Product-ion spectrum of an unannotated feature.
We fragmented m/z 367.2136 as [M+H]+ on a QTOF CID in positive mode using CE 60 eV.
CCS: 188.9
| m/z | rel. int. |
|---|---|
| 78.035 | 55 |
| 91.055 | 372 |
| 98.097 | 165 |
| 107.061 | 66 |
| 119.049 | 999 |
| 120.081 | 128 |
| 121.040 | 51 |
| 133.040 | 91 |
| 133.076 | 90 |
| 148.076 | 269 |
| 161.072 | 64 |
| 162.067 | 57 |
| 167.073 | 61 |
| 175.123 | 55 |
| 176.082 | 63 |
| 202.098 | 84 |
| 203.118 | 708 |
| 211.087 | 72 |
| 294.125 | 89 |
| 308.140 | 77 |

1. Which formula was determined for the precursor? C21H27N4O2+
2. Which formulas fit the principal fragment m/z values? 203.118 C12H15N2O+, 119.049 C8H7O+, 91.055 C7H7+
3. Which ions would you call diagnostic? 91.055 = benzyl/tropylium
4. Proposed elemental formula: C21H26N4O2
5. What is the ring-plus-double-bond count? 11
6. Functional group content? amide, aniline nitrogen, benzene ring, pyridine, piperidine
7. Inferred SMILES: CNC(=O)c1cccc(CNC(=O)c2ccc(N3CCC(C)CC3)nc2)c1
